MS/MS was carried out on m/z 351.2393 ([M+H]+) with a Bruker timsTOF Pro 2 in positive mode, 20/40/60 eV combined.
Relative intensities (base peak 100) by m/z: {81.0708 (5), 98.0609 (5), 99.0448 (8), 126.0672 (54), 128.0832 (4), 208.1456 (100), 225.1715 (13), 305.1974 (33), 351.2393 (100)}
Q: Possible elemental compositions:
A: C18H30N4O3 (+0.7 ppm), C11H30N10OS (-1.3 ppm), C11H27FN10O2 (+5.1 ppm), C16H27FN8 (-6.4 ppm); 20 CHNOPSFCl formulas within 10 ppm
Q: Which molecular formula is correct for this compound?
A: C18H30N4O3
Q: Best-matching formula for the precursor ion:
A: C18H31N4O3+
Q: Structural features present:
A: amide
Q: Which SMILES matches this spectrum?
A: CCOC1CC(C(=O)NC2CCCCC2Cc2nn(C)c(=O)n2C)C1
